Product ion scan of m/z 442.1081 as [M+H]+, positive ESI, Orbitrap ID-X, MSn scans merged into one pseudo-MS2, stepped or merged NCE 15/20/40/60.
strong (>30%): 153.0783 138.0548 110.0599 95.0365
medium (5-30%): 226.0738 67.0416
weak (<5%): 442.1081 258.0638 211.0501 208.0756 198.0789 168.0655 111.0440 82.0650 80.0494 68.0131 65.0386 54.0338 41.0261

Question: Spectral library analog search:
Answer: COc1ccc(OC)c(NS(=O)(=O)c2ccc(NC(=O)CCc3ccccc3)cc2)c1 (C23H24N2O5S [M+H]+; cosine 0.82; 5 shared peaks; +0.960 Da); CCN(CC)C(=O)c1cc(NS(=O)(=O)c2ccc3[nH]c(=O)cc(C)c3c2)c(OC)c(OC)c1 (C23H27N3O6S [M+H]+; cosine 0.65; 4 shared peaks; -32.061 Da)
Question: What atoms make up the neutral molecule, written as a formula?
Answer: C21H19N3O6S
Question: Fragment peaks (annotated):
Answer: 153.0783 C8H11NO2+; 138.0548 C7H8NO2+; 110.0599 C6H8NO+
Question: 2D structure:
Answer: COc1ccc(OC)c(NS(=O)(=O)c2ccc3c(c2)C(=O)N(C)c2ncccc2O3)c1
